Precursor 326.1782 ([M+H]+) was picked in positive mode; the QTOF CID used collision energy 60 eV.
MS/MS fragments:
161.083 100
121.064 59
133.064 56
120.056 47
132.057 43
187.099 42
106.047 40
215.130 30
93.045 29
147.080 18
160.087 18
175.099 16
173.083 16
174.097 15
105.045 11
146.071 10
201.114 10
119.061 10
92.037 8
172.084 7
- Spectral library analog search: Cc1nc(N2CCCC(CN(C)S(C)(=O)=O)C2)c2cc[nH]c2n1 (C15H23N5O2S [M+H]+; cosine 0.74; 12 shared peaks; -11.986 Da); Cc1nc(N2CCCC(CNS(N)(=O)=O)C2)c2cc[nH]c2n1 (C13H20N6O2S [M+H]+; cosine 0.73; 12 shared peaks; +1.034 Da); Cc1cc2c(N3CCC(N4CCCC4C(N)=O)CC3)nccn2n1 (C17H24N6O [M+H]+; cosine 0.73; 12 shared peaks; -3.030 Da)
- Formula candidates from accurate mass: C15H21F2N5O (-1.5 ppm), C18H20FN5 (+2.0 ppm), C11H28N5O2PS (+2.4 ppm), C17H25ClFN3 (-3.6 ppm), C12H25ClFN5O2 (+8.7 ppm); 27 CHNOPSFCl formulas within 10 ppm
- Formula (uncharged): C18H20FN5
- Write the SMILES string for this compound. Cc1nc(N2CCC(Nc3ccccc3F)CC2)c2cc[nH]c2n1
